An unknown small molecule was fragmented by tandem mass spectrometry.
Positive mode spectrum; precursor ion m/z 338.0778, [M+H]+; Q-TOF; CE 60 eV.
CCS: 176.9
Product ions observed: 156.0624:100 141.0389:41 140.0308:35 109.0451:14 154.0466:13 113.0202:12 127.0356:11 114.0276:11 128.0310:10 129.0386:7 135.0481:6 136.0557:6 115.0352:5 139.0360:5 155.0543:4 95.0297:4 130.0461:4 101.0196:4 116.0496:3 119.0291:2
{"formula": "C15H13F2N3O2S", "smiles": "CN(CC1=Nc2ccccc2S(=O)(=O)N1)c1ccc(F)c(F)c1"}
